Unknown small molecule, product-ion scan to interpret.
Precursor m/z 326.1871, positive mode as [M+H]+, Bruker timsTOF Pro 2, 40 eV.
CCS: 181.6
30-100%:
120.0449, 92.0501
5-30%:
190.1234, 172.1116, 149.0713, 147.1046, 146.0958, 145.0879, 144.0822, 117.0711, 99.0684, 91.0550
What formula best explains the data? C19H23N3O2
Annotated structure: n1cccc(C(=O)NCC2OCCN(C)C2c2ccccc2)c1C
